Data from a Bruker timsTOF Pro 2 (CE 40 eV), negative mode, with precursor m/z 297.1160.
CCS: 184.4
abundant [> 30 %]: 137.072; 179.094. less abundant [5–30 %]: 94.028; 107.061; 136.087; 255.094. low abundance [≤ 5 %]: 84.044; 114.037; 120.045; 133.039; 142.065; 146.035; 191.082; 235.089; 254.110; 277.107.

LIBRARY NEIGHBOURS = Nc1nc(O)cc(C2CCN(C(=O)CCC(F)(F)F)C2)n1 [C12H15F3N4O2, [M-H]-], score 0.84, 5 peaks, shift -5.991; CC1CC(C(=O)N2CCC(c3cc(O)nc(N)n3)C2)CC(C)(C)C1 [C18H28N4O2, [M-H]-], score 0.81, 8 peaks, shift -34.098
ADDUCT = [M-H]-
CANDIDATE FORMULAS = C16H15FN4O (+1.0 ppm), C15H22O4S (-2.0 ppm), C13H16F2N4O2 (-2.9 ppm); 31 CHNOPSFCl formulas within 10 ppm
FORMULA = C13H16F2N4O2
GROUPS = amide, pyrrolidine, pyrimidine
SMILES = Nc1nc(O)cc(C2CCN(C(=O)C3CC(F)(F)C3)C2)n1
